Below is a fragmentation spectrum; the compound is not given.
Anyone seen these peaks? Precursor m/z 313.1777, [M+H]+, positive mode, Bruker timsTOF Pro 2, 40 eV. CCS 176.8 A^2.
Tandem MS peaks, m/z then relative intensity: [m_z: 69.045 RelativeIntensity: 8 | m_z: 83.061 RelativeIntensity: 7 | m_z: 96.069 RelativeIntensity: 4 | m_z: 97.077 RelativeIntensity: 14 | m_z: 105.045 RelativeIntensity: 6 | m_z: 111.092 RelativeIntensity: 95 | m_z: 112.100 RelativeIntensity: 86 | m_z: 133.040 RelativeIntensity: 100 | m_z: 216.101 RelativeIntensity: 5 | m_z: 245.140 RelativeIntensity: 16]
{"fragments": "245.140 C13H17N4O+; 133.040 C7H5N2O+; 112.100 C6H12N2+; 111.092 C6H11N2+; 97.077 C5H9N2+", "formula": "C16H20N6O", "smiles": "CCN1CCN(C(=O)c2cc(C#N)cn2C)CC1c1ncc[nH]1"}
